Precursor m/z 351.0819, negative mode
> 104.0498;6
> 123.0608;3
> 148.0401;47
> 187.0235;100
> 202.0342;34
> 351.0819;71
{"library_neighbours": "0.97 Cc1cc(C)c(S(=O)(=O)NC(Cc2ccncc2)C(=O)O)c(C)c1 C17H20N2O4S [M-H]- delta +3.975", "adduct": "[M-H]-", "formula": "C16H17FN2O4S", "smiles": "Cc1cc(S(=O)(=O)NC(Cc2ccncc2)C(=O)O)cc(C)c1F", "instrument": "Bruker timsTOF Pro 2", "collision_energy": "20 eV", "ccs": "180.6"}
